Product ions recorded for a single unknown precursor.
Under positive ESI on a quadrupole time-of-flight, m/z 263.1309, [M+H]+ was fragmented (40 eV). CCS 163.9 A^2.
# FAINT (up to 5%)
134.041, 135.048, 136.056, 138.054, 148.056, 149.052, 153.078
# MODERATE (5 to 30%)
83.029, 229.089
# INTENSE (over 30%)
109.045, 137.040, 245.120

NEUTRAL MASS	262.1230
PRECURSOR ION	C13H16FN4O+
FRAGMENTS	245.120 C13H14FN4+; 229.089 C12H10FN4+; 153.078 C6H9N4O+; 137.040 C8H6FO+; 136.056 C8H7FN+; 135.048 C8H6FN+; 134.041 C8H5FN+; 109.045 C7H6F+
NEUTRAL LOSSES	H2O (water) to 245.120
DIAGNOSTIC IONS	109.045 = fluorobenzyl
FORMULA	C13H15FN4O
RDBE	8
GROUPS	amide; benzene ring; aryl fluoride
NAME	5-fluoro-2-methyl-N-[5-(propan-2-yl)-4H-1,2,4-triazol-3-yl]benzamide
SMILES	N(C(=O)c1cc(F)ccc1C)c1nnc(C(C)C)[nH]1
